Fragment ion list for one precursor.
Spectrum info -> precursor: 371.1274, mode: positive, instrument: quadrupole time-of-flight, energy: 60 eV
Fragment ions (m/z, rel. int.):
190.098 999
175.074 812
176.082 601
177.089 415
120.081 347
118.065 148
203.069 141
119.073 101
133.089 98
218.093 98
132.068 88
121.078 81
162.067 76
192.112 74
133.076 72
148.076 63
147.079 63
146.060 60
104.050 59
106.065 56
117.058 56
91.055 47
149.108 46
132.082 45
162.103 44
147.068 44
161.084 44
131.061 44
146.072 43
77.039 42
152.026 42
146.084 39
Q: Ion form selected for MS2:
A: [M+H]+
Q: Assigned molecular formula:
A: C19H19ClN4O2
Q: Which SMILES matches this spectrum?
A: Cc1nc2c(c(C)c1CC(=O)N1Cc3cccc(Cl)c3C1)c(=O)[nH]n2C
